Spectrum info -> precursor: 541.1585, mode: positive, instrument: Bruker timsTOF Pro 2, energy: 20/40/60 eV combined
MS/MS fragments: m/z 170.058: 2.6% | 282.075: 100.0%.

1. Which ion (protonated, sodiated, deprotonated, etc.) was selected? [2M+Na]+
2. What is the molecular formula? C14H13NO4
3. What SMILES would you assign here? O=C(O)C1(C(=O)NCc2cc3ccccc3o2)CC1
4. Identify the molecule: 1-{[(1-benzofuran-2-yl)methyl]carbamoyl}cyclopropane-1-carboxylic acid
